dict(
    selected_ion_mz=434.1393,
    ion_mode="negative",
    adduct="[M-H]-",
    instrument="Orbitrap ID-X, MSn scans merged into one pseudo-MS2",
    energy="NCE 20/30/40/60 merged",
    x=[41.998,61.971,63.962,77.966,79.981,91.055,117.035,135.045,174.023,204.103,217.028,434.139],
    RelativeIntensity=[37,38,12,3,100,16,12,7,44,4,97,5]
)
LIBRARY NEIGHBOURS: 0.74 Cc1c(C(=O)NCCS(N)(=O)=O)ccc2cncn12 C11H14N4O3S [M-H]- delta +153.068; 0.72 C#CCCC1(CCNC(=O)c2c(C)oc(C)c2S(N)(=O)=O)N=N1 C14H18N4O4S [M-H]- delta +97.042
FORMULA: C20H25N3O6S
FRAGMENTS: 217.028 C7H9N2O4S-; 174.023 C6H8NO3S-; 79.981 H2NO2S-
RDBE: 10
SMILES: Cc1oc(C)c(S(N)(=O)=O)c1C(=O)NCC(C(=O)N1CCOCC1)c1ccccc1
